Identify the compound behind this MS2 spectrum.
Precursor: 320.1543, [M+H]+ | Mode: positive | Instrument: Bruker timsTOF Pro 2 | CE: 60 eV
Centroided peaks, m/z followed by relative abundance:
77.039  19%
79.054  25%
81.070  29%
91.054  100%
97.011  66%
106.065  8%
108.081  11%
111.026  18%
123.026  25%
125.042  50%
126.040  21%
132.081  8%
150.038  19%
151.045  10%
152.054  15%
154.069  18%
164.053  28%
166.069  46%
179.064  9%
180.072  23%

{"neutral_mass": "319.1467", "formula": "C15H21N5OS", "rdbe": "8", "smiles": "c1(C)nc2c(s1)CCCC2CN(C)C(=O)C(C)n1cncn1"}
